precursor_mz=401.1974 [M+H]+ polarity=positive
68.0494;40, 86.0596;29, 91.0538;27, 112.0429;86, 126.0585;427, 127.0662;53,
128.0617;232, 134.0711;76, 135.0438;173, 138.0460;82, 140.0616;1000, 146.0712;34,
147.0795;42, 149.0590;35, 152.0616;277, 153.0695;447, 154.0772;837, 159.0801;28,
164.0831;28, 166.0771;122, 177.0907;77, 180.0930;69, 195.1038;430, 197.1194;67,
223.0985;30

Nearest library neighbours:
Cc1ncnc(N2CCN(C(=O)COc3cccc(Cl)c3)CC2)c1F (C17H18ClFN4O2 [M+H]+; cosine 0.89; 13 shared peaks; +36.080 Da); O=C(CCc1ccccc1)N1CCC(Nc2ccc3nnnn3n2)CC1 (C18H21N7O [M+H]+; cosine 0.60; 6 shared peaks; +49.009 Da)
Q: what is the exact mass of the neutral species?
400.1911
What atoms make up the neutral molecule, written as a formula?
C21H25FN4O3
For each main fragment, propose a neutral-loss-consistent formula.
195.1038 C9H12FN4+, 154.0772 C7H9FN3+, 152.0616 C7H7FN3+, 140.0616 C6H7FN3+, 128.0617 C5H7FN3+
Write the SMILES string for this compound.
Cc1ncnc(N2CCN(C(=O)COc3cccc4c3OC(C)(C)C4)CC2)c1F
Which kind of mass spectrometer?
Orbitrap ID-X
Collision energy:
NCE 60
